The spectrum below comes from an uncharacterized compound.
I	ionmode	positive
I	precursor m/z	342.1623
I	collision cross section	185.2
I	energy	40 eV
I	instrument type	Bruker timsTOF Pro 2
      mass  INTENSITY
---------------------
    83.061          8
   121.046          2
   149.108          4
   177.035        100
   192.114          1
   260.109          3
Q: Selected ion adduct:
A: [M+H]+
Q: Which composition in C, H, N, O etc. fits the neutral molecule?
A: C19H20FN3O2
Q: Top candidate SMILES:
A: Cc1c(C(=O)N2CCCCC2c2ccnn2C)oc2ccc(F)cc12
